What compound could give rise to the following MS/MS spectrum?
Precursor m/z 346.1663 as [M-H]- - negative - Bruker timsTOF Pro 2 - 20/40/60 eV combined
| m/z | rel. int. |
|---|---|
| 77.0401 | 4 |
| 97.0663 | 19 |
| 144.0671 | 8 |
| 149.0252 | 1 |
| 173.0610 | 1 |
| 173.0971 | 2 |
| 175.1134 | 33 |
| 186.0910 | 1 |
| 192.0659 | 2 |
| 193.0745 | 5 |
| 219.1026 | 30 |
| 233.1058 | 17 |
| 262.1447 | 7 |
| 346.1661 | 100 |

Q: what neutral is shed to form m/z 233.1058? C6H9O2. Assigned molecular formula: C19H25NO5. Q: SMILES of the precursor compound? O=C(O)CC1CN(C(=O)C(OC2CCCC2)c2ccccc2)CCO1.
